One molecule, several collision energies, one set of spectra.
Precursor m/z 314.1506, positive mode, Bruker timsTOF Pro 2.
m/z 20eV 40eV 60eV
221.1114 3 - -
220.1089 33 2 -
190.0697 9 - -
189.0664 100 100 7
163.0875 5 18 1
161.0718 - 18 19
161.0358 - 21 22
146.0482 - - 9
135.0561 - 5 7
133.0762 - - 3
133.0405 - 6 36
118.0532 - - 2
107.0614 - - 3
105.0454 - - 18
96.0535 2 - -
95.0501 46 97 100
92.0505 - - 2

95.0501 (C6H7O+) becomes the base peak at high energy, while 189.0664 (C10H9N2O2+) holds that role at low energy.
{"adduct": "[M+H]+", "fragments": "220.1089 C11H14N3O2+; 189.0664 C10H9N2O2+; 163.0875 C9H11N2O+; 161.0718 C9H9N2O+; 161.0358 C8H5N2O2+; 133.0405 C7H5N2O+; 105.0454 C6H5N2+; 95.0501 C6H7O+", "formula": "C17H19N3O3", "smiles": "c1cc(C(=O)N(C)Cc2ccc(C)o2)cc2[nH]c(=O)n(CC)c12"}
